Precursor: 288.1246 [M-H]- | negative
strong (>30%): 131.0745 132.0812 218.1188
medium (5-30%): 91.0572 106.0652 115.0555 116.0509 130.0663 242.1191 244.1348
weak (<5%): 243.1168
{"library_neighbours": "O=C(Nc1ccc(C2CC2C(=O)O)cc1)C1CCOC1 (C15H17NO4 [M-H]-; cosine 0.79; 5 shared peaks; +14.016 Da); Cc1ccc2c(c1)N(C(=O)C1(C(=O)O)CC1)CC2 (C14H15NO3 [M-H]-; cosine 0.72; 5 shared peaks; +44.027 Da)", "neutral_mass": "289.1314", "candidate_formulas": "C16H19NO4 (+1.6 ppm), C11H20ClN5O2 (+4.6 ppm), C14H24FNS2 (-5.3 ppm), C11H19F4NO3 (+6.1 ppm), C7H18F3N7S (+7.7 ppm); 21 CHNOPSFCl formulas within 10 ppm", "formula": "C16H19NO4", "fragments": "244.1348 C15H18NO2-; 218.1188 C13H16NO2-; 132.0812 C9H10N-; 131.0745 C9H9N-; 130.0663 C9H8N-; 115.0555 C9H7-; 106.0652 C7H8N-; 91.0572 C7H7-", "rdbe": "8", "smiles": "O=C(Nc1ccc(C2CC2C(=O)O)cc1)C1CCCOC1", "instrument": "Bruker timsTOF Pro 2", "collision_energy": "40 eV", "ccs": "188.0"}
